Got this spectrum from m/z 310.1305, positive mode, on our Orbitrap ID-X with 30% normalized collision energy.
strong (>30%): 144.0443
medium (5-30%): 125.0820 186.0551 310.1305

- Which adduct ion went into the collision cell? [M+H]+
- Formulas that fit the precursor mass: C13H24FNO2S2 (-0.1 ppm), C9H20F4N3O2P (+1.0 ppm), C10H21Cl2N7 (-1.1 ppm), C16H15N5O2 (+2.1 ppm), C16H23NOS2 (+3.6 ppm); 17 CHNOPSFCl formulas within 5 ppm
- Which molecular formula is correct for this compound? C16H15N5O2
- Peak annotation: 186.0551 C11H8NO2+, 144.0443 C9H6NO+, 125.0820 C5H9N4+
- Compound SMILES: Cc1onc(-c2ccccc2)c1C(=O)Nc1nncn1C1CC1
